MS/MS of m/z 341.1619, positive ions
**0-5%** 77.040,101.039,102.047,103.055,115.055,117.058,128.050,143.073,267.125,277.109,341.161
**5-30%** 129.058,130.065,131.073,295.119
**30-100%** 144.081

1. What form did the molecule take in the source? [M+H]+
2. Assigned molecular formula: C18H20N4O3
3. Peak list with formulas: 295.119 C16H15N4O2+, 144.081 C10H10N+, 131.073 C9H9N+
4. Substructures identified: ester, amide, aniline nitrogen, benzene ring, pyrazole, alkyne
5. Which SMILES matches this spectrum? C#Cc1cccc(N(C)CC(=O)Nc2c(C(=O)OCC)cnn2C)c1
6. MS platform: Bruker timsTOF Pro 2
7. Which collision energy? 20/40/60 eV combined
8. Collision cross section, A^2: 183.2
